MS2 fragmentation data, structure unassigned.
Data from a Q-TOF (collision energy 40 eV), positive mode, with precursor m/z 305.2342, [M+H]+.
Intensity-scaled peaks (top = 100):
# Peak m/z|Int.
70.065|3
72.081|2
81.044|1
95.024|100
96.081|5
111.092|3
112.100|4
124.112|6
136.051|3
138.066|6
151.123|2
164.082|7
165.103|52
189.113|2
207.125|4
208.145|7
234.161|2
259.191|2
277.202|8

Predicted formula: C17H28N4O. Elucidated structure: CCC(CC)n1ccc(C(=O)N2CCC(N3CCCC3)C2)n1.
